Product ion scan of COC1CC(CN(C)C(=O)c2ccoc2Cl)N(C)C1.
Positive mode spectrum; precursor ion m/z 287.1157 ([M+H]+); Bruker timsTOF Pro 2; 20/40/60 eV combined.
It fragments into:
72.9849/4% [C3H2Cl+] 80.0504/5% [C5H6N+] 81.0580/6% [C5H7N+] 82.0659/7% [C5H8N+] 86.9641/5% 94.0657/11% [C6H8N+] 96.0814/31% [C6H10N+] 128.1076/77% [C7H14NO+] 128.9744/32% [C5H2ClO2+] 255.0903/9% [C12H16ClN2O2+] 287.1164/100% [C13H20ClN2O3+]
CCS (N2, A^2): 159.1
